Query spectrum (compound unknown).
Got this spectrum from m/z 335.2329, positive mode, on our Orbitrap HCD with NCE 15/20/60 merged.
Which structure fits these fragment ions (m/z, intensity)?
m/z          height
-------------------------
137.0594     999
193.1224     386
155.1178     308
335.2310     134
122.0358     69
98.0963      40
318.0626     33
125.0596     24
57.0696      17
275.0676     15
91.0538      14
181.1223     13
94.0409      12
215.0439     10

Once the [M+H]+ adduct is accounted for, M = 335.2329 - 1.0073 = 334.2256 Da.
5 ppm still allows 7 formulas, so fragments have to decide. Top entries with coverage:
C19H30N2O3 -0.1 ppm, 97%
C12H30N8OS -2.1 ppm, 40%
C14H31ClN6O +2.5 ppm, 94%
The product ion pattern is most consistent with C19H30N2O3 (mass error -0.1 ppm, RDBE 6).
Breaking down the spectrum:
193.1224 C12H17O2+, loss of C7H14N2O
155.1178 C8H15N2O+, loss of C11H16O2
137.0594 C8H9O2+, loss of C11H22N2O
122.0358 C7H6O2+, loss of C12H25N2O
98.0963 C6H12N+, loss of C13H19NO3
Likely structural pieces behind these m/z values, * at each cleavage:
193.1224 *Cc1ccc(OCCCC)c(OC)c1
155.1178 *CNC(=O)NC1CCCCC1
122.0358 *Oc1ccc(*)cc1OC
98.0963 *NC1CCCCC1
Pretty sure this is N-(4-butoxy-3-methoxybenzyl)-N'-cyclohexylurea, C19H30N2O3, SMILES C(C)CCOc1ccc(CNC(=O)NC2CCCCC2)cc1OC.
